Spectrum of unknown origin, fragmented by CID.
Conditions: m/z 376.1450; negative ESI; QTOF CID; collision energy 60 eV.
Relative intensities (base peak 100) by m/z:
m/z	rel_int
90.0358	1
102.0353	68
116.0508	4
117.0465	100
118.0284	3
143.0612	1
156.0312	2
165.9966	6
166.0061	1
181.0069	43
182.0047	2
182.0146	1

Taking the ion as [M-H]-, the neutral mass is 376.1450 + 1.0073 = 377.1523 Da.
Searched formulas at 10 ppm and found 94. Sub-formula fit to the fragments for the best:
C17H29ClNO4P 0.0 ppm, 100%
C17H23N5O3S +0.3 ppm, 100%
C15H25FN3O5P +1.8 ppm, 100%
Tie-break: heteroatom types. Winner C17H23N5O3S (+0.3 ppm, RDBE 9); runner-up C17H29ClNO4P needs more element kinds.
Sub-formulas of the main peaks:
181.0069 C7H5N2O2S-, loss of C10H17N3O
165.9966 C7H4NO2S-, loss of C10H18N4O
102.0353 C7H4N-, loss of C10H18N4O3S
Here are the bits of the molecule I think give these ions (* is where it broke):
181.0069 *NS(=O)(=O)c1cccc(C#N)c1
165.9966 *S(=O)(=O)c1cccc(C#N)c1
102.0353 *c1cccc(C#N)c1
Best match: C1(CNC(=O)C(C)NS(=O)(=O)c2cccc(C#N)c2)CN2CCN1CC2 [C17H23N5O3S]
